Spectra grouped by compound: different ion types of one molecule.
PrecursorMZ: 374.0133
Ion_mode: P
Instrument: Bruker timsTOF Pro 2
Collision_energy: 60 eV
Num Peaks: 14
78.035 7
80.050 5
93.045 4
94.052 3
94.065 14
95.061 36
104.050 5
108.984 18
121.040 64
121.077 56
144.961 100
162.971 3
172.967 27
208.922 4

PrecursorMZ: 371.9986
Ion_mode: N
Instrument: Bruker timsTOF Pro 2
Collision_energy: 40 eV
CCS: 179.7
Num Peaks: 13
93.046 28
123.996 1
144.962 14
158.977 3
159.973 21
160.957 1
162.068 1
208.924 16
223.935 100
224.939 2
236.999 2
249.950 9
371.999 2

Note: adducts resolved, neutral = 373.0060 from 374.0133 as [M+H]+; 373.0059 from 371.9986 as [M-H]-.
{"formula": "C14H13Cl2N3O3S", "fragments": "from the [M-H]- precursor, 249.950 C8H6Cl2NO2S-, 223.935 C6H4Cl2NO2S-, 208.924 C6H3Cl2O2S-, 144.962 C6H3Cl2-, 93.046 C5H5N2-", "smiles": "CC(NS(=O)(=O)c1ccc(Cl)c(Cl)c1)C(=O)Nc1cccnc1"}
